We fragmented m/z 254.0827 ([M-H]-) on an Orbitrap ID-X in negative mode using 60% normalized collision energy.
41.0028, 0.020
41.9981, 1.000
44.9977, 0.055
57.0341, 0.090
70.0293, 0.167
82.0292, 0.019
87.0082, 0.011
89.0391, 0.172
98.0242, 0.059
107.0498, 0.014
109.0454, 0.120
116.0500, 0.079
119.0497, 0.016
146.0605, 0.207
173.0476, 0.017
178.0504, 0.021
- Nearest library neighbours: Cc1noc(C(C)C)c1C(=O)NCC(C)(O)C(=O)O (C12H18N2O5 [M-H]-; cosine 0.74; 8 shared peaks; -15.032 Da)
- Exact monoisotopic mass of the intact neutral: 255.0907
- Possible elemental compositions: C15H13NO3 (+1.7 ppm), C10H16F3NOS (-1.9 ppm), C9H19Cl2N3O (-2.1 ppm), C13H15F2NS (+2.5 ppm), C12H14FNO4 (-2.8 ppm); 10 CHNOPSFCl formulas within 5 ppm
- Formula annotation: C12H14FNO4
- Suggested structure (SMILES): C(=O)(NCC(C)(O)C(=O)O)c1cc(C)ccc1F
